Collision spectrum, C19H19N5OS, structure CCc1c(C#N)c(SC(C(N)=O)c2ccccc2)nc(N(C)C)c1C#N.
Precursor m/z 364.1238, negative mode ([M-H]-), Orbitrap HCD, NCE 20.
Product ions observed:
41.998 8
149.006 9
214.109 16
230.062 5
321.116 100
364.122 3
